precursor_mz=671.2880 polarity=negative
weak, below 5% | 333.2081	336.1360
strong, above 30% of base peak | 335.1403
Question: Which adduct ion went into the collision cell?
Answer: [2M-H]-
Question: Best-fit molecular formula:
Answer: C20H20N2O3
Question: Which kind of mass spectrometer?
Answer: Bruker timsTOF Pro 2
Question: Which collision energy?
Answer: 20 eV
Question: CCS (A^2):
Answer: 263.8
